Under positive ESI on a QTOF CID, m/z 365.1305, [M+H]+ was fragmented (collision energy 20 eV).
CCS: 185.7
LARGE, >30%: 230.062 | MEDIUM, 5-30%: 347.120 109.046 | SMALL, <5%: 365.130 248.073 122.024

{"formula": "C21H17FN2O3", "smiles": "O=C(Nc1ccc2c(c1)COC2)c1cccnc1OCc1ccccc1F"}
